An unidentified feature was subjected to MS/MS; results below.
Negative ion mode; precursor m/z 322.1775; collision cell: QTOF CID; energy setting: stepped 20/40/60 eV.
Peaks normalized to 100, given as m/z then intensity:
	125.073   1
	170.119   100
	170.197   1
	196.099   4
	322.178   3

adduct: [M-H]-
formula: C16H25N3O4
smiles: C(C)(NC(=O)Nc1cc(C(C)C)on1)C1CC(C(=O)O)C1(C)C
